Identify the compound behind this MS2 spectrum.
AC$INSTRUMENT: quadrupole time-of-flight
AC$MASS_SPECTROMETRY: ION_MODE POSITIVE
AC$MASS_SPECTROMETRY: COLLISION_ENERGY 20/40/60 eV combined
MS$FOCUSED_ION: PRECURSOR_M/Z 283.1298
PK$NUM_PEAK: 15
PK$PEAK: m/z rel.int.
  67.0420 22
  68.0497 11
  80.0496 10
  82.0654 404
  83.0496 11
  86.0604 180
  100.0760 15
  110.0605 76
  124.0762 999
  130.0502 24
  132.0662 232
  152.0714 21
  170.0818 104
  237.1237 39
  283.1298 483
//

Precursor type [M+H]+; M(neutral) = 283.1298 - 1.0073 = 282.1225 Da.
Tolerance 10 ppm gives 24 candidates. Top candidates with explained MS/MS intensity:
C13H18N2O5 +3.4 ppm, 100%
C11H20F2N2O2S +4.1 ppm, 88%
C11H15FN6O2 -5.4 ppm, 83%
C8H16F2N6O3 -9.5 ppm, 99%
Assigned: C13H18N2O5; ppm error +3.4; rings + double bonds 6.
Peak-by-peak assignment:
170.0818 C8H12NO3+, loss of C5H7NO2
132.0662 C5H10NO3+, loss of C8H9NO2
124.0762 C7H10NO+, loss of C6H9NO4
86.0604 C4H8NO+, loss of C9H11NO4
82.0654 C5H8N+, loss of C8H11NO5
Best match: 4-[2-(3,5-dimethyl-1,2-oxazol-4-yl)propanoyl]morpholine-3-carboxylic acid (C13H18N2O5), SMILES Cc1noc(C)c1C(C)C(=O)N1CCOCC1C(=O)O
